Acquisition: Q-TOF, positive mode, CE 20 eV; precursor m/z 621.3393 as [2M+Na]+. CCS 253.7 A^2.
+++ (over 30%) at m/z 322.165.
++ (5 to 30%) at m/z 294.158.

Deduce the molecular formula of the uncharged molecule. C16H21N5O
Give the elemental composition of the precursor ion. C32H42N10NaO2+
Compound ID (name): N-cyclohexyl-N-methyl-2-(5-phenyl-2H-1,2,3,4-tetrazol-2-yl)acetamide
Enter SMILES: CN(C(=O)Cn1nnc(-c2ccccc2)n1)C1CCCCC1
